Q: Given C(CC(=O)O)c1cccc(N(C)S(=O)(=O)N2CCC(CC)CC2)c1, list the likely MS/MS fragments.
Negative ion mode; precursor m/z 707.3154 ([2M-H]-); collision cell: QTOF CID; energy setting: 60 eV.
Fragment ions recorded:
Mz 353.1540 Int 100 = C17H25N2O4S-
Mz 176.0751 Int 14 = C7H14NO2S-
Mz 134.0966 Int 12 = C9H12N-
CCS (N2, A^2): 252.6
